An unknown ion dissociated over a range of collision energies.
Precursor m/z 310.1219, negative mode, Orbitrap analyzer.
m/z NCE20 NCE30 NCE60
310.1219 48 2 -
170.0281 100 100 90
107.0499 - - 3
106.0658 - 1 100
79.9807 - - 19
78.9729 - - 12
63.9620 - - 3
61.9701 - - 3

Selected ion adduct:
[M-H]-
What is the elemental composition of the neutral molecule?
C14H21N3O3S
Connectivity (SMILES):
Cc1ccc(S(=O)(=O)NC(=O)NN2CCCCCC2)cc1
Compound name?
tolazamide
